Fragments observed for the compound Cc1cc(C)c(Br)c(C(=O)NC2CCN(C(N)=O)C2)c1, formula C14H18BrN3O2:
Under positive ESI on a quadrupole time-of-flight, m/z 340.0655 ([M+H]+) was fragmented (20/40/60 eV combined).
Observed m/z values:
Tall at m/z 182.981 [C8H8Br+] / 210.976 [C9H8BrO+] / 323.040 [C14H16BrN2O2+].
Medium at m/z 78.047 / 103.055 [C8H7+] / 104.063 [C8H8+] / 209.991 [C9H9BrN+] / 297.061 [C13H18BrN2O+].
Collision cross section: 168.0
